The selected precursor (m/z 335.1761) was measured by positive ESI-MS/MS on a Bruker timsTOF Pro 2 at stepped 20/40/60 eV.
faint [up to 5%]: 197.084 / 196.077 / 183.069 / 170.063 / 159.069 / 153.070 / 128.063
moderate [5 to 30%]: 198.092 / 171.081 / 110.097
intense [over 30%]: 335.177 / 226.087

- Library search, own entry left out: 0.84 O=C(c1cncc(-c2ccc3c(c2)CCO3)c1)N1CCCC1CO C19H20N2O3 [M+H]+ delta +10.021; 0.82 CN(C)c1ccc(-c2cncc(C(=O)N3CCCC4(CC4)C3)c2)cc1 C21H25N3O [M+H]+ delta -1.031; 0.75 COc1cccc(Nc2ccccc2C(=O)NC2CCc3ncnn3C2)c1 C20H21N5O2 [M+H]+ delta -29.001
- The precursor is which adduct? [M+H]+
- Possible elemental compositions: C21H22N2O2 (+2.1 ppm), C13H26F4N2OS (-4.1 ppm), C18H26N2O2S (-8.0 ppm); 39 CHNOPSFCl formulas within 10 ppm
- Elemental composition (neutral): C21H22N2O2
- What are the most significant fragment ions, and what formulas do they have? 226.087 C14H12NO2+; 198.092 C13H12NO+; 110.097 C7H12N+
- Single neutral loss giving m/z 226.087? C7H11N
- Which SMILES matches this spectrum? c1ncc(C(=O)N2CC3CCC2CC3)cc1-c1ccc2c(c1)CCO2
